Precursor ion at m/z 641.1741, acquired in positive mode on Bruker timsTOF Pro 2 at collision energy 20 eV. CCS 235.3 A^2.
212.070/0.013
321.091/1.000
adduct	[2M+H]+
formula	C15H16N2O4S
smiles	CCNS(=O)(=O)c1ccc2c(c1)N(C(=O)c1ccoc1)CC2
